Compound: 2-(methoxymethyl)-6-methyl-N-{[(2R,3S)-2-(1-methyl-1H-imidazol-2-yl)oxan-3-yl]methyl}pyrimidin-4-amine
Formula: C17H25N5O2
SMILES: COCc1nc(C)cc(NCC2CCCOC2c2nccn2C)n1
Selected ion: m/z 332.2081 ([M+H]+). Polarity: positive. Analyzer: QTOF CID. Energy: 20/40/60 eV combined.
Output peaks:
- strong (over 30%): 167.1185 [C9H15N2O+]	179.1186 [C10H15N2O+]	332.2088 [C17H26N5O2+]
- medium (5 to 30%): 93.0452 [C5H5N2+]	111.0557 [C5H7N2O+]	166.0981 [C8H12N3O+]
